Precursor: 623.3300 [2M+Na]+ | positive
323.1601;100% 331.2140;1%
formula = C15H20N6O
instrument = Bruker timsTOF Pro 2
collision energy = 20 eV
ccs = 236.8
